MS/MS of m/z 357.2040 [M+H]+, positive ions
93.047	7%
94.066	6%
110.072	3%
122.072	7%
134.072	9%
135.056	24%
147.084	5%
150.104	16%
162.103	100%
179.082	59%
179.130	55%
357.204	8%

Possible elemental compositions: C18H24N6O2 (+1.8 ppm), C17H28F4O3 (-2.1 ppm), C16H29N4O3P (-2.8 ppm), C17H34ClFO2S (+4.3 ppm); 49 CHNOPSFCl formulas within 10 ppm. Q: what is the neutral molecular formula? C18H24N6O2. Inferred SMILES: c1(CNC(=O)c2n[nH]c3c2CC(C)OC3C)nnc(C2CC2)n1C1CC1. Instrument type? Bruker timsTOF Pro 2. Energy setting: 40 eV. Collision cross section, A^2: 194.2.
